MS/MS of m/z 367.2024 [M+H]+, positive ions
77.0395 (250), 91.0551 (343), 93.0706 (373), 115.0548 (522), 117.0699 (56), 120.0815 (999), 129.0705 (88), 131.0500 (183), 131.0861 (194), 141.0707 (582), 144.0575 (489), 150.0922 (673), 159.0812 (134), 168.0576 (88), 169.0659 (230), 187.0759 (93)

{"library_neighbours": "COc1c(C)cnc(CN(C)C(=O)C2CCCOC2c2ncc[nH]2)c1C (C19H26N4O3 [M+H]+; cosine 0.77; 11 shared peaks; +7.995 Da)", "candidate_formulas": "C22H26N2O3 (+2.1 ppm), C18H30F3O2P (+4.3 ppm), C16H27N6O2P (+5.0 ppm), C18H32ClFO4 (-6.0 ppm), C14H27FN4O6 (+10.0 ppm); 52 CHNOPSFCl formulas within 10 ppm", "formula": "C22H26N2O3", "smiles": "COc1c(C)cnc(CN(C)C(=O)C2CC23CCOc2ccccc23)c1C", "instrument": "Bruker timsTOF Pro 2", "collision_energy": "60 eV", "ccs": "191.0"}
